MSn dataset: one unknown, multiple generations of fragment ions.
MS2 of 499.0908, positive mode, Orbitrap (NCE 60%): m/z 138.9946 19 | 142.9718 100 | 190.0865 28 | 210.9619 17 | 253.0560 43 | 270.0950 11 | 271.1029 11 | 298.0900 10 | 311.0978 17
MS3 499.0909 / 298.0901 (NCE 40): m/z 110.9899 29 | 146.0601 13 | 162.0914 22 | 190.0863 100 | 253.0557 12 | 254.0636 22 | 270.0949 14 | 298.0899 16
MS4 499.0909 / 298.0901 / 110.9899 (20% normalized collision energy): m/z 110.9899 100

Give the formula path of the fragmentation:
C25H24ClN2O3S2+, minus C8H8ClNOS gives C17H16NO2S+
Ionization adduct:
[M+H]+
Which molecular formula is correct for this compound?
C25H23ClN2O3S2
Structure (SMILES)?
O=C1CC(c2ccc(N3CCOCC3)cc2)(c2ccsc2)NC(=O)C1Sc1ccccc1Cl
